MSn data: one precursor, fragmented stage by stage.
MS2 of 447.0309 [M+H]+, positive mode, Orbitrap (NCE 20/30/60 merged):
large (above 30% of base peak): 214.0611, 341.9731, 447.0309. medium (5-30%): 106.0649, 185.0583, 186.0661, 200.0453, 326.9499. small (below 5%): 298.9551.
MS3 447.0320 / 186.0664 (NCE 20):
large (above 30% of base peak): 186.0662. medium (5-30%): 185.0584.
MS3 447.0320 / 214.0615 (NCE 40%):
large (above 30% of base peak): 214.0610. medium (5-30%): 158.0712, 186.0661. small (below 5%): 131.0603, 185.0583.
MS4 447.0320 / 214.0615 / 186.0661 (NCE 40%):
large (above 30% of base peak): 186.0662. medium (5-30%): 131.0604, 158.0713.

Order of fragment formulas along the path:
C18H16IN4O2+, minus C8H8INO gives C10H8N3O+
C18H16IN4O2+, minus C7H8IN gives C11H8N3O2+, minus CO gives C10H8N3O+
FORMULA	C18H15IN4O2
SMILES	COc1cc2c(cc1I)ncc1[nH]c(=O)n(C(C)c3ccccn3)c12
